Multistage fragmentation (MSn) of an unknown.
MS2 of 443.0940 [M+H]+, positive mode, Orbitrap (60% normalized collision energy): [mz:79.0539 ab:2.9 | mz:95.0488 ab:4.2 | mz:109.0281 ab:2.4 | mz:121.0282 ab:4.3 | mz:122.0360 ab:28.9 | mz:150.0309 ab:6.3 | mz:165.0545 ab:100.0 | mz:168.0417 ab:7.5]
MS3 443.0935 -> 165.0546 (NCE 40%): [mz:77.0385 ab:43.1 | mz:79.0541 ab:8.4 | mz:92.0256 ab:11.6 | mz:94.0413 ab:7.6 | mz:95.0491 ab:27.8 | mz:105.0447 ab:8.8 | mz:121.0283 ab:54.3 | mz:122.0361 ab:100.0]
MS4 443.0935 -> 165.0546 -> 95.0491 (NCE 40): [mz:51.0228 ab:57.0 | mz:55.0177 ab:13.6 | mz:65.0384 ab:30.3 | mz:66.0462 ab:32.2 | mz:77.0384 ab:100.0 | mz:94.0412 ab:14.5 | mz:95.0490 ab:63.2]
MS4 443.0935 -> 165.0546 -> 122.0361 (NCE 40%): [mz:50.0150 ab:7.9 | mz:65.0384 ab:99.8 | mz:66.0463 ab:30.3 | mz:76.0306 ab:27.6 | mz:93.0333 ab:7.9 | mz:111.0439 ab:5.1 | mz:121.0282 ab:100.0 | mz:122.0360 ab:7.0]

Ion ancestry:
C21H20ClN4O3S+ -(C12H11ClN4S)-> C9H9O3+ -(C3H2O2)-> C6H7O+
C21H20ClN4O3S+ -(C12H11ClN4S)-> C9H9O3+ -(C2H3O)-> C7H6O2+
FORMULA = C21H19ClN4O3S
SMILES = COc1cccc(C(=O)N(CCn2cccn2)c2nc3c(Cl)cccc3s2)c1OC
